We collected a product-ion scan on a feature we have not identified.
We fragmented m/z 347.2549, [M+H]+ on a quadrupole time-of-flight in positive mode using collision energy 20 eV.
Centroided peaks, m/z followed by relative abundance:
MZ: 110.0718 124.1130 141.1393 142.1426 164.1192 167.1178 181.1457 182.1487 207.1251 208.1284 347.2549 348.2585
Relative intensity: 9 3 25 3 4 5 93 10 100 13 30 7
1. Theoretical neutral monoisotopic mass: 346.2481
2. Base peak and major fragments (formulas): 207.1251 C10H15N4O+, 181.1457 C9H17N4+, 167.1178 C9H15N2O+, 164.1192 C9H14N3+, 141.1393 C8H17N2+, 110.0718 C5H8N3+
3. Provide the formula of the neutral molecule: C18H30N6O
4. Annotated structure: CC(C)C(NC(=O)NC1CCN(C2CC2)CC1)c1nnc2n1CCC2
